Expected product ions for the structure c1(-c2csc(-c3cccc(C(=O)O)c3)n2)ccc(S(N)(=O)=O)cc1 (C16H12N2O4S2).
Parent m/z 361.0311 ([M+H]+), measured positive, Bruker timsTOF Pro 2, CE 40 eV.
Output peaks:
(133.0120; 29)
(134.0190; 699)
(237.0611; 101)
(280.0433; 246) C16H10NO2S+
(281.0508; 1000) C16H11NO2S+
(315.0282; 20) C15H11N2O2S2+
(361.0323; 339) C16H13N2O4S2+
